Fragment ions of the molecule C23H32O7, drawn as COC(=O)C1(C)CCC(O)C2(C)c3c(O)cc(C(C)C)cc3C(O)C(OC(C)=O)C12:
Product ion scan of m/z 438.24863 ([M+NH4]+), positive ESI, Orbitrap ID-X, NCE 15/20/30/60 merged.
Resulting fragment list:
# s, above 30% of base peak
241.12251, 265.15903, 283.16980, 325.18027, 403.21235
# m, 5-30%
223.11205, 240.11482, 343.19082
